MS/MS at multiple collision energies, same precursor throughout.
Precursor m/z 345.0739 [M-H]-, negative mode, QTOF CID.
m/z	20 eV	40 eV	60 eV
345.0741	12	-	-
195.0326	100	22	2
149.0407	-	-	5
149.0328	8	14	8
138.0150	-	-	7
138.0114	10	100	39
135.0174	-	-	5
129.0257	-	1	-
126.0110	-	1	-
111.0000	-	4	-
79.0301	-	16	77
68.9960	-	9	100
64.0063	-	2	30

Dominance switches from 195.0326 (C9H8ClN2O-) to 68.9960 (CF3-) across the collision energy range.
Fragments	195.0326 C9H8ClN2O-, 149.0328 C5H4F3N2-, 138.0114 C7H5ClN-, 79.0301 C4H3N2-, 68.9960 CF3-
Formula	C14H14ClF3N4O
Smiles	CNC(=O)c1ccc(Cl)c(NCc2cc(C(F)(F)F)nn2C)c1
